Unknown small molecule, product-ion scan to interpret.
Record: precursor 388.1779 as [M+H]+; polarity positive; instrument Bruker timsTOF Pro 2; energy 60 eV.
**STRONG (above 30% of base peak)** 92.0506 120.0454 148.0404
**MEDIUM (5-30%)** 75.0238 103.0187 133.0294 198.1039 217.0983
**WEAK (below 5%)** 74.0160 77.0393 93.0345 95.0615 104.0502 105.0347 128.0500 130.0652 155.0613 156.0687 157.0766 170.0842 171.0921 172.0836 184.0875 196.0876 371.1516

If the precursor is [M+H]+, then M = 388.1779 - 1.0073 = 387.1706 Da.
Taking C22H21N5O2 from the 79 candidates at 10 ppm (+2.8 ppm error, RDBE 15).
MS2 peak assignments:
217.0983 C12H13N2O2+, loss of C10H9N3
148.0404 C8H6NO2+, loss of C14H16N4
133.0294 C8H5O2+, loss of C14H17N5
120.0454 C7H6NO+, loss of C15H16N4O
103.0187 C7H3O+, loss of C15H19N5O
92.0506 C6H6N+, loss of C16H16N4O2
75.0238 C6H3+, loss of C16H19N5O2
Answer: C22H21N5O2, NC(=O)c1cccc(C(=O)N2CCN(c3ccnc(-c4ccccc4)n3)CC2)c1
